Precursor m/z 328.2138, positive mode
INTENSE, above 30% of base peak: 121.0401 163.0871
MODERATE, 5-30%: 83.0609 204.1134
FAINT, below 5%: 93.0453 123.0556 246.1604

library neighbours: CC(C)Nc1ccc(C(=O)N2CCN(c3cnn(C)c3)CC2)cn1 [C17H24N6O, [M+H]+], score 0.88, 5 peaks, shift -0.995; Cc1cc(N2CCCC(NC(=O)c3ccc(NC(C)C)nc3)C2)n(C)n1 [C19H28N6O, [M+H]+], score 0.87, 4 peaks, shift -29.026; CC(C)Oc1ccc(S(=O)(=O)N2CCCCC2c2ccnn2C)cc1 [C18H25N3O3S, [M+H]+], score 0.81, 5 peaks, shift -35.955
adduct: [M+H]+
candidate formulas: C18H25N5O (+1.9 ppm), C18H33NS2 (+3.3 ppm), C13H31FN3O3P (-6.7 ppm); 17 CHNOPSFCl formulas within 10 ppm
formula: C18H25N5O
rdbe: 9
smiles: CC(C)Nc1ccc(C(=O)N2CCCCC2c2ccnn2C)cn1
instrument: Bruker timsTOF Pro 2
collision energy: 40 eV
ccs: 181.2
